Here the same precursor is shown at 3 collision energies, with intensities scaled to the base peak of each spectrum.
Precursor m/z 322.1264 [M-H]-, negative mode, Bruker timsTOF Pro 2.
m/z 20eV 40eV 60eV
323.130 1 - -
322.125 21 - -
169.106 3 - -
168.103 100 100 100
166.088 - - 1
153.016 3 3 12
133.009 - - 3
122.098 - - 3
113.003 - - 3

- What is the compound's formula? C17H19F2NO3
- Structure, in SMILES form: O=C(O)C1CC2CCCCC2N1C(=O)Cc1cc(F)ccc1F
